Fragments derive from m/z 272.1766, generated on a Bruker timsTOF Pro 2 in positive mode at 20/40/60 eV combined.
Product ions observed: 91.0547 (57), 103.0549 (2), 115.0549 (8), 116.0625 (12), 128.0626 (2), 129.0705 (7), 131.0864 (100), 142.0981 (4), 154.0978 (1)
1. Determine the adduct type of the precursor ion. [M+H]+
2. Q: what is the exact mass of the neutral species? 271.1685
3. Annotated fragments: 131.0864 C10H11+, 116.0625 C9H8+, 91.0547 C7H7+
4. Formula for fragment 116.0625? C9H8+
5. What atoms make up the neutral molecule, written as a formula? C16H21N3O
6. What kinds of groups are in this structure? tertiary amine, urea, benzene ring, piperazine
7. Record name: 7-(2-methyl-3-phenylprop-2-en-1-yl)-octahydroimidazo[1,5-a]pyrazin-3-one
8. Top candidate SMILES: CC(=Cc1ccccc1)CN1CCN2C(=O)NCC2C1
